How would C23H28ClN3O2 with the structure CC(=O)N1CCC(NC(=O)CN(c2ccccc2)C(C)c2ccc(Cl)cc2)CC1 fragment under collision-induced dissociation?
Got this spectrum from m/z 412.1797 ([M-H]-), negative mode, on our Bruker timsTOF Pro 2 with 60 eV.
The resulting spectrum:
{84.0458;14 <C4H6NO->, 112.0753;20 <C6H10NO->, 118.0657;2 <C8H8N->, 139.0868;13 <C7H11N2O->, 141.1035;100 <C7H13N2O->, 232.1438;14 <C13H18N3O->}
CCS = 206.5
